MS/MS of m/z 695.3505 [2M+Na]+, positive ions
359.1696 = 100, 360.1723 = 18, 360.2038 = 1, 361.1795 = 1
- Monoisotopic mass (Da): 336.1798
- Which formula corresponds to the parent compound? C16H24N4O4
- Instrument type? Bruker timsTOF Pro 2
- Energy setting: stepped 20/40/60 eV
- Collision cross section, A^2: 250.2
